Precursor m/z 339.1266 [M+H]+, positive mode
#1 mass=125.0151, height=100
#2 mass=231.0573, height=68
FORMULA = C20H19ClN2O
FRAGMENTS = 231.0573 C14H12ClO+; 125.0151 C7H6Cl+
DIAGNOSTIC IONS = 125.0151 = chlorobenzyl
SMILES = Clc1ccccc1COc1ccc(CNCc2ccccn2)cc1
INSTRUMENT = Orbitrap ID-X
COLLISION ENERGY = 20% (normalized)
